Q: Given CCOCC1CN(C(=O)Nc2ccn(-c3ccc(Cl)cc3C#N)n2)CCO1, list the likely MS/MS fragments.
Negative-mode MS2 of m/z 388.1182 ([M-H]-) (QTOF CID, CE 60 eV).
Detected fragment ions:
big peaks, above 30% of base peak: [200.0000, 166.0164, 164.0247 [C10H2N3-]]
mid-size peaks, 5-30%: [200.0067, 171.9957, 151.0068, 97.0110, 90.0085 [C4N3-]]
small peaks, below 5%: [270.0147]
CCS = 211.8
